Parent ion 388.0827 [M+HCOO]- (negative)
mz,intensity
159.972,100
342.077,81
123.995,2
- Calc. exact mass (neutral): 343.0854
- Which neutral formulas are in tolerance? C11H19F2N3O3S2 (+2.6 ppm), C15H19Cl2N3O2 (-2.7 ppm), C9H16F3N7S2 (-4.6 ppm); 44 CHNOPSFCl formulas within 5 ppm
- MolecularFormula: C15H19Cl2N3O2
- Neutral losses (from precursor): CH2O2 (formic acid from the adduct) to 342.077
- Annotation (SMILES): O=C(Nc1ccc(Cl)c(Cl)c1)NC1CN(C2CCOCC2)C1
- Which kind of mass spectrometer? Orbitrap ID-X, MSn scans merged into one pseudo-MS2
- Collision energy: NCE 15/20/40/60 merged
